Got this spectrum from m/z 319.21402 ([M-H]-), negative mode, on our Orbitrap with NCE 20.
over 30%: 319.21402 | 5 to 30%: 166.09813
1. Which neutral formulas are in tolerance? C17H28N4O2 (+0.2 ppm), C17H36OS2 (+1.7 ppm), C14H29FN4O3 (-3.3 ppm), C16H32O6 (+4.4 ppm), C15H33N2O3P (-4.9 ppm); 7 CHNOPSFCl formulas within 5 ppm
2. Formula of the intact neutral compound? C17H28N4O2
3. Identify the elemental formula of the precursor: C17H27N4O2-
4. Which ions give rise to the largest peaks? 166.09813 C8H12N3O-
5. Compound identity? N-(3-cyclopentylpropyl)-2-[5-(oxan-4-yl)-4H-1,2,4-triazol-3-yl]acetamide
6. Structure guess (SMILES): O=C(Cc1nc(C2CCOCC2)n[nH]1)NCCCC1CCCC1
